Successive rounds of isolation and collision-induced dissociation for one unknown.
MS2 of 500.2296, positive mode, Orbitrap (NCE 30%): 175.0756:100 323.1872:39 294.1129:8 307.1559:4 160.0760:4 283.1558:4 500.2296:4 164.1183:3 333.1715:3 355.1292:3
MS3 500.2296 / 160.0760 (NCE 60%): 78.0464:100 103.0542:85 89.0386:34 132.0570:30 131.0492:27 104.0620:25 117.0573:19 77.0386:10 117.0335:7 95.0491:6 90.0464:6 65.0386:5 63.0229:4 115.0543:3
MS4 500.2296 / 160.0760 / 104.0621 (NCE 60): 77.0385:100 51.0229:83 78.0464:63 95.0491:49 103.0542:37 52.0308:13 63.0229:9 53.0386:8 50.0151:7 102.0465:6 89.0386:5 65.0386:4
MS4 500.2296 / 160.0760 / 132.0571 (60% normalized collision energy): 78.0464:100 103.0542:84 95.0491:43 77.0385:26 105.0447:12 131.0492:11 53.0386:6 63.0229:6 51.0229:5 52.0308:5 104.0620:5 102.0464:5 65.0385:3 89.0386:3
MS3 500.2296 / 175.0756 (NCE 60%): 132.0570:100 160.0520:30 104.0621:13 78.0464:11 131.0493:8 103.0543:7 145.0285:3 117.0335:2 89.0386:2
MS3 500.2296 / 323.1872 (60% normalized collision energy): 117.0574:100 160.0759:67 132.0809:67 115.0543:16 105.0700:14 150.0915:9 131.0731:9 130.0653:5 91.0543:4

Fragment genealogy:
C28H30N5O4+, minus C18H20N4O3 gives C10H10NO+, minus C2H2NO gives C8H8+
C28H30N5O4+, minus C18H20N4O3 gives C10H10NO+, minus CH2N gives C9H8O+
C28H30N5O4+, minus C17H19N5O2 gives C11H11O2+
C28H30N5O4+, minus C9H7NO3 gives C19H23N4O+
adduct: [M+H]+
formula: C28H29N5O4
class: Organoheterocyclic compounds > Diazinanes > Piperazines
smiles: COc1cccc2c1OC1(C)CC2NC(=O)N1c1cccc(C(=O)N2CCN(c3ccccn3)CC2)c1
